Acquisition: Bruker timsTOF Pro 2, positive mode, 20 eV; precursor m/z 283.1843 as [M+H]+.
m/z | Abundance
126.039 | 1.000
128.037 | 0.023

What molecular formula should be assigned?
C15H26N2OS
Major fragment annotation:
126.039 C6H8NS+
For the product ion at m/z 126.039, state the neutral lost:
C9H19NO
What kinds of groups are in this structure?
secondary amine; thiazole
Structure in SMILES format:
Cc1nc(C)c(CNCC2CCOC2C(C)(C)C)s1
